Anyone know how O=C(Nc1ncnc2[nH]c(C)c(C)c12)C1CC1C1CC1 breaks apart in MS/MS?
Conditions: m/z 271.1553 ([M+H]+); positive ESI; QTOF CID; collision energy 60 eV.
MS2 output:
+++ 30-100%:
119.061 146.072 [C8H8N3+]
++ 5-30%:
77.039 [C6H5+] 78.034 [C5H4N+] 79.055 [C6H7+] 92.050 [C6H6N+] 103.029 163.098 [C8H11N4+]
